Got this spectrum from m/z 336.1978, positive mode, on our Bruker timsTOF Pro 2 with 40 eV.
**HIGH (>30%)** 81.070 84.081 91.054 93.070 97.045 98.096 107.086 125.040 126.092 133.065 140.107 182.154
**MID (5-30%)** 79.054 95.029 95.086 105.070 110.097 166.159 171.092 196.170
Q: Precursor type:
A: [M+H]+
Q: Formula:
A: C19H26FNO3
Q: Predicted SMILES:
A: C(=O)(COc1cccc(F)c1)N1CCCCC(C2CCOCC2)C1
Q: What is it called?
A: 2-(3-fluorophenoxy)-1-[3-(oxan-4-yl)azepan-1-yl]ethan-1-one
